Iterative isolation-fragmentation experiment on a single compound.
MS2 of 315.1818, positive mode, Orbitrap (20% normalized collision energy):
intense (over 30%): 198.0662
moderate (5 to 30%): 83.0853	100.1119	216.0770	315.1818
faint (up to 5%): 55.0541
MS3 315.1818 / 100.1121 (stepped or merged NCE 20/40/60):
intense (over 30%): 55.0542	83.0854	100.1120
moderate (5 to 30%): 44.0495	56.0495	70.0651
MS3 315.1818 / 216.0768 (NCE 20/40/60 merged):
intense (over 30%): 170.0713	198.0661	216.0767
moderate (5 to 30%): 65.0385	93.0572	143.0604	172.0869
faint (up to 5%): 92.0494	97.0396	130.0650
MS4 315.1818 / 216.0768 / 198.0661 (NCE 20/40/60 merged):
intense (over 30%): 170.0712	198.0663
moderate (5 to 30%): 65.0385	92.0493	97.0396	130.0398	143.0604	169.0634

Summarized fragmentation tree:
C17H23N4O2+, minus C11H9N3O2 gives C6H14N+
1. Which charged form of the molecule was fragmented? [M+H]+
2. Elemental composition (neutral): C17H22N4O2
3. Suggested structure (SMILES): CCC(C)C(CO)NC(=O)c1cccc(Nc2ncccn2)c1
